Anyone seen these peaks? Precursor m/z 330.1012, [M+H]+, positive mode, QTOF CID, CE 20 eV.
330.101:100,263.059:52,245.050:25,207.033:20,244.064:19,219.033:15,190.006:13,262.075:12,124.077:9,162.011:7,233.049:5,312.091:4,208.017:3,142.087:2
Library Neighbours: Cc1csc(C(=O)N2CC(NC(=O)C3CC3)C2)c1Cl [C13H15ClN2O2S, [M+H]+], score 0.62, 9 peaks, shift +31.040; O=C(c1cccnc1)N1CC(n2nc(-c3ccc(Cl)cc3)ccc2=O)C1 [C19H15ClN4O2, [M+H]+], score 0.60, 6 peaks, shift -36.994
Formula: C17H16ClN3O2
Smiles: O=C(NC1CN(C(=O)c2ccc3ccc(Cl)cc3n2)C1)C1CC1
Name: N-[1-(7-chloroquinoline-2-carbonyl)azetidin-3-yl]cyclopropanecarboxamide
